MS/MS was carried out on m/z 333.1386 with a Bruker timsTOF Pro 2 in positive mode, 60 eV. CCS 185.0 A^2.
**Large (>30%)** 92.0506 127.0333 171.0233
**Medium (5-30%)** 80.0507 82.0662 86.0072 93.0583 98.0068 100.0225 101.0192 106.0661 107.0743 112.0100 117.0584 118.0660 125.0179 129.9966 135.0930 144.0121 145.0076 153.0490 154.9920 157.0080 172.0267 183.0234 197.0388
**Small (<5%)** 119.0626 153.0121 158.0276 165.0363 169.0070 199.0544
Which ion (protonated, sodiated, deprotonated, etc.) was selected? [M+H]+
Assigned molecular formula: C16H20N4O2S
SMILES: CCOC(=O)c1cnc(N2CCN(Cc3ccccn3)CC2)s1
Q: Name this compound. ethyl 2-{4-[(pyridin-2-yl)methyl]piperazin-1-yl}-1,3-thiazole-5-carboxylate
